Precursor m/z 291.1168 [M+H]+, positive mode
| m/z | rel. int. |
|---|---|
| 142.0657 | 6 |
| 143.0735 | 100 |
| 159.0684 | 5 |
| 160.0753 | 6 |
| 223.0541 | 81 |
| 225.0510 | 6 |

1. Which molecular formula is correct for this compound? C15H18N2O2S
2. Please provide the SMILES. Cc1ccc(S(=O)(=O)NC(C)C2CC2)c2cccnc12
3. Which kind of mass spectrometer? Bruker timsTOF Pro 2
4. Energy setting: 40 eV
5. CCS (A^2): 167.9
